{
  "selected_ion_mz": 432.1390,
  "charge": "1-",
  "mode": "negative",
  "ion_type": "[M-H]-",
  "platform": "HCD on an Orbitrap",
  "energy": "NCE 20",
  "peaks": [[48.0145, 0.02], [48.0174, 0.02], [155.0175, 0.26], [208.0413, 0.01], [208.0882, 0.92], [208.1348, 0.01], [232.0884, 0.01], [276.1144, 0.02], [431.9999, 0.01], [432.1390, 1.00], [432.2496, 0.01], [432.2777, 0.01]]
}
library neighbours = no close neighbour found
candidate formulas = C15H25FN7O3PS (+0.4 ppm), C24H23N3O3S (+0.6 ppm), C15H27Cl2F2N5O3 (+0.9 ppm); 100 CHNOPSFCl formulas within 5 ppm
formula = C24H23N3O3S
fragments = 208.0882 C13H10N3-, 155.0175 C7H7O2S-
smiles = Cc1ccc(S(=O)(=O)CCCC(=O)Nc2ccccc2-c2nc3ccccc3[nH]2)cc1
